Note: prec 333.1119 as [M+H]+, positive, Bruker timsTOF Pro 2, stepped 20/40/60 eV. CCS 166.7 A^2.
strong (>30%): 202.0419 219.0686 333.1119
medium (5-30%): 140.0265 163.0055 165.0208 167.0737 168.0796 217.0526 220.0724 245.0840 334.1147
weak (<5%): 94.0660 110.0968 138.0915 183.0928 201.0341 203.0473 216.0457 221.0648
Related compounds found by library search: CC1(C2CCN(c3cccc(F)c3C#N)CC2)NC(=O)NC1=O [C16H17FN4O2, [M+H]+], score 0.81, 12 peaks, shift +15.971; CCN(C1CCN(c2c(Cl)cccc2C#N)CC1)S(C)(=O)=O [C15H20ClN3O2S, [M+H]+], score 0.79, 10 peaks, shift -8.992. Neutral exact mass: 332.1040. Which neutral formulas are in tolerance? C16H17ClN4O2 (+1.9 ppm), C16H19F3O2S (-3.5 ppm), C14H18F6S (+3.9 ppm), C14H13F5N4 (-4.3 ppm), C19H15F3O2 (+6.7 ppm); 81 CHNOPSFCl formulas within 10 ppm. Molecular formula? C16H17ClN4O2. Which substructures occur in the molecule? imide, aniline nitrogen, nitrile, urea, benzene ring, piperidine, aryl chloride. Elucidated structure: CC1(C2CCN(c3c(Cl)cccc3C#N)CC2)NC(=O)NC1=O.
